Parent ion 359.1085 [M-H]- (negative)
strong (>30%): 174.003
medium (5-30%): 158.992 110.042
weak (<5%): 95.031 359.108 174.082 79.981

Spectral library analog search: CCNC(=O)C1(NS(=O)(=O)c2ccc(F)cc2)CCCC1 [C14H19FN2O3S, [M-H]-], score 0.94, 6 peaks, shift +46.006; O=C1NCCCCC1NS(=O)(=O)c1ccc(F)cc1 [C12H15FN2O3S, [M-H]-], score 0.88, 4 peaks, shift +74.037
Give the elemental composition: C15H21FN2O5S
Label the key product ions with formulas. 174.003 C6H5FNO2S-, 158.992 C6H4FO2S-, 95.031 C6H4F-
What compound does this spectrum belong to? 4-(4-fluorobenzenesulfonamido)-N-[3-(hydroxymethyl)oxolan-3-yl]butanamide
SMILES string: OCC1(NC(=O)CCCNS(=O)(=O)c2ccc(F)cc2)CCOC1
Instrument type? Bruker timsTOF Pro 2
Energy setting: 40 eV
CCS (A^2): 177.8
